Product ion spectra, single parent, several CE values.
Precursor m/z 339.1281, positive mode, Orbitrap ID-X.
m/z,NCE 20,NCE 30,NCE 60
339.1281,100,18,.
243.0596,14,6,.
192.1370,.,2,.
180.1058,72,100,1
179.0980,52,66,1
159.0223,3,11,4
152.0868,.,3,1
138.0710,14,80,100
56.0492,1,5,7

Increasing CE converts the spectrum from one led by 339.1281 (C15H20FN4O2S+) to one led by 138.0710 (C8H9FN+).
- The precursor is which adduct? [M+H]+
- what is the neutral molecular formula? C15H19FN4O2S
- Structure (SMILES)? Cc1nn(C)cc1S(=O)(=O)N1CCN(c2ccccc2F)CC1
